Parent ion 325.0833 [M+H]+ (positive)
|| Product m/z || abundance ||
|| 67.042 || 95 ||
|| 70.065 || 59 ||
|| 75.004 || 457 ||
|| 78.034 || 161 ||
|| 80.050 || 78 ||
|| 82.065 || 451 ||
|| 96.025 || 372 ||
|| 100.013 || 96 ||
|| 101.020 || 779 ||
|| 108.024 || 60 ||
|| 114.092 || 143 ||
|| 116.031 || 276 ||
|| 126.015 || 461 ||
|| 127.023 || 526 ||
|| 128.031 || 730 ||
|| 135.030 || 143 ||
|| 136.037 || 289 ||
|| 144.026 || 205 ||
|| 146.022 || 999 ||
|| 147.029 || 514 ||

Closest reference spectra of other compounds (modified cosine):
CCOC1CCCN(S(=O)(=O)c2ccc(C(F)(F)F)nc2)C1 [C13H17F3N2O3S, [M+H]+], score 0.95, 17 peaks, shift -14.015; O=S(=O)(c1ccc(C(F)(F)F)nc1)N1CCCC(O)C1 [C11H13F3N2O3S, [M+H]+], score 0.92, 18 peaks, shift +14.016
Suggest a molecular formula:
C12H15F3N2O3S
What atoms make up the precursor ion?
C12H16F3N2O3S+
Structure, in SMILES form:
COCC1CCCN1S(=O)(=O)c1ccc(C(F)(F)F)nc1
Proposed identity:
5-{[2-(methoxymethyl)pyrrolidin-1-yl]sulfonyl}-2-(trifluoromethyl)pyridine
MS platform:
Bruker timsTOF Pro 2
CE:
60 eV
Collision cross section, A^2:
163.7
